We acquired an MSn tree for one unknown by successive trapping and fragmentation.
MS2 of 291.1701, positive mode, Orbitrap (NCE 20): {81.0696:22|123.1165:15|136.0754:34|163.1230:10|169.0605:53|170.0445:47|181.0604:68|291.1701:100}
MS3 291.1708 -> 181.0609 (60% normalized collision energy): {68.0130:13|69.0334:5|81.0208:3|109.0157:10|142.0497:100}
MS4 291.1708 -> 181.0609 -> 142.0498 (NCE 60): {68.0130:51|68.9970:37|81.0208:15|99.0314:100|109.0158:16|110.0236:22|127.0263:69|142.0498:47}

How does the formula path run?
C16H23N2O3+ -(C8H14)-> C8H9N2O3+ -(C2HN)-> C6H8NO3+
Question: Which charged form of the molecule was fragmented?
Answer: [M+H]+
Question: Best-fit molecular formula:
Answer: C16H22N2O3
Question: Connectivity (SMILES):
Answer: COc1c[nH]c(C(=O)NC2CC2C2CCCCC2)cc1=O
